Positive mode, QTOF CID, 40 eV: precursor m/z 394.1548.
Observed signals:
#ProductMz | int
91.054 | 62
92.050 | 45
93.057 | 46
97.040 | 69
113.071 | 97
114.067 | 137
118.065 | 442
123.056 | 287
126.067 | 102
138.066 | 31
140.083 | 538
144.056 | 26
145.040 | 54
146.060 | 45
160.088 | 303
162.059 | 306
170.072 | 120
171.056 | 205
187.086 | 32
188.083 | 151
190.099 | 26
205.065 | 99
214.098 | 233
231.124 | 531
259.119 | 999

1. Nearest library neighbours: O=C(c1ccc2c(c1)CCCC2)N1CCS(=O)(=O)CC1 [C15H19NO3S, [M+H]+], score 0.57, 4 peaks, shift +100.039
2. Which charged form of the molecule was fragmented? [M+H]+
3. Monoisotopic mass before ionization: 393.1471
4. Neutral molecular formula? C17H23N5O4S
5. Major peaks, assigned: 259.119 C13H15N4O2+, 231.124 C12H15N4O+, 140.083 C6H10N3O+
6. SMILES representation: N1C(C(=O)NCCN2CCS(=O)(=O)CC2)=NC(C)C(=O)N1c1ccccc1
